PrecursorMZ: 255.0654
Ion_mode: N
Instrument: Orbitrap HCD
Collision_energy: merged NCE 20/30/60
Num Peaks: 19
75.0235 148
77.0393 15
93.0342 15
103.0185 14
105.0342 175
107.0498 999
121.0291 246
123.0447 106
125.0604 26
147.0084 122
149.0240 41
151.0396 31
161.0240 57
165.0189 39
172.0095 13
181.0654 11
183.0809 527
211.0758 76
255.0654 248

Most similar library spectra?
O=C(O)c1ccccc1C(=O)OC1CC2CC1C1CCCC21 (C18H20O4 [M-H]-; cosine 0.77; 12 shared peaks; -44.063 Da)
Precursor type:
[M-H]-
Possible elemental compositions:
C9H13N4O3P (+0.6 ppm), C9H21O2PS2 (+2.4 ppm), C13H14F2OS (-2.6 ppm), C15H12O4 (-3.4 ppm), C7H14ClFN4O3 (-4.6 ppm); 15 CHNOPSFCl formulas within 5 ppm
Determine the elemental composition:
C15H12O4
Rings/DBs:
10
Natural-product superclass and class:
Shikimates and Phenylpropanoids; Phenolic acids (C6-C1); Simple phenolic acids
What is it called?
Monobenzyl phthalate
SMILES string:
O=C(O)c1ccccc1C(=O)OCc1ccccc1
Organisms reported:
Nicotiana tabacum
